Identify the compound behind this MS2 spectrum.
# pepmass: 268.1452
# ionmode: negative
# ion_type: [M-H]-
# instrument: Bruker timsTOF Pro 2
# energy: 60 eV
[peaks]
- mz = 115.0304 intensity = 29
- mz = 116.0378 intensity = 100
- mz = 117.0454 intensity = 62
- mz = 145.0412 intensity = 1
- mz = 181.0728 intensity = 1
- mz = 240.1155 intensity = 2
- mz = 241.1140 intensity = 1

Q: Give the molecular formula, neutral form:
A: C16H19N3O
Q: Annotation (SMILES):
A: CC1CC2(CCC2)CN1C(=O)c1cccc2[nH]cnc12
